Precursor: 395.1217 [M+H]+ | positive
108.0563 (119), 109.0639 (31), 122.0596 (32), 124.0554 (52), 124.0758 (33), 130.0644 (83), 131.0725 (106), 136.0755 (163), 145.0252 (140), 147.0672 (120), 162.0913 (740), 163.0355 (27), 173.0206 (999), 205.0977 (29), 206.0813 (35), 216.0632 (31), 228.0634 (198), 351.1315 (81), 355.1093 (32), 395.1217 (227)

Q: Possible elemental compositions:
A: C19H17F3N2O4 (+1.0 ppm), C16H24ClF5OS (-3.1 ppm), C13H22N4O8S (-3.6 ppm); 93 CHNOPSFCl formulas within 5 ppm
Q: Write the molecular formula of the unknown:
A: C19H17F3N2O4
Q: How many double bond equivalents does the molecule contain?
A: 11
Q: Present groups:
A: amide, methoxy, carbamate, benzene ring, trifluoromethyl
Q: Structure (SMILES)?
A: COc1ccc(N2CC(CNC(=O)c3cccc(C(F)(F)F)c3)OC2=O)cc1
Q: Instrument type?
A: Orbitrap ID-X
Q: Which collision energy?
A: stepped or merged NCE 20/30/60
